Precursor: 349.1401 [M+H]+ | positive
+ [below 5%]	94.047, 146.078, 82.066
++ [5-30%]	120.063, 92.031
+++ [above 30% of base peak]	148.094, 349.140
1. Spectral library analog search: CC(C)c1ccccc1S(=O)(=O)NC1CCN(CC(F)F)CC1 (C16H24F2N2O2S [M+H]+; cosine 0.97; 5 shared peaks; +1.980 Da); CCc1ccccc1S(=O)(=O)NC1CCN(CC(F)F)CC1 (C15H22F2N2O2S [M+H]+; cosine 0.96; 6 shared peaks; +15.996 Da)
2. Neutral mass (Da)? 348.1319
3. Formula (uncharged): C15H22F2N2O3S
4. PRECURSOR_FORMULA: C15H23F2N2O3S+
5. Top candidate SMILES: CCOc1cccc(S(=O)(=O)NC2CCN(CC(F)F)CC2)c1
6. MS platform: Bruker timsTOF Pro 2
7. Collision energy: 20/40/60 eV combined
8. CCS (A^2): 179.6
